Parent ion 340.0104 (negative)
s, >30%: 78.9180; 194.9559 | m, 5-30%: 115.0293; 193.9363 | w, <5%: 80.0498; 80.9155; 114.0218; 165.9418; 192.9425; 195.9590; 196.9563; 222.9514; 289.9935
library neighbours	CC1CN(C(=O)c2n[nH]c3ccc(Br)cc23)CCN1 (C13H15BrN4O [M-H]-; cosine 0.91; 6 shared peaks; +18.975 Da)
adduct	[M-H]-
formula	C13H13BrFN3O2
fragments	194.9559 C7H4BrN2-; 115.0293 C7H3N2-; 78.9180 Br-
diagnostic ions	78.9180 = bromide
groups	amide; alcohol; benzene ring; pyrrolidine; pyrazole; aryl bromide
smiles	O=C(c1n[nH]c2ccc(Br)cc12)N1CC(F)CC1CO
instrument	Bruker timsTOF Pro 2
collision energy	60 eV
ccs	176.2
